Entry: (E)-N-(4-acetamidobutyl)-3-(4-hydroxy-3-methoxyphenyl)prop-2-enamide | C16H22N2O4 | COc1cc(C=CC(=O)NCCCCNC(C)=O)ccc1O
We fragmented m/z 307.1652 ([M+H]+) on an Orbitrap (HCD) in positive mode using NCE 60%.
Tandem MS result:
ABUNDANT: 117.0333 [C8H5O+], 145.0283 [C9H5O2+], 89.0383 [C7H5+]
LESS ABUNDANT: 149.0596 [C9H9O2+], 177.0547 [C10H9O3+], 134.0361 [C8H6O2+], 114.0912 [C6H12NO+], 135.0440 [C8H7O2+]
LOW ABUNDANCE: 72.0805 [C4H10N+], 91.0540 [C7H7+], 106.0409 [C7H6O+]
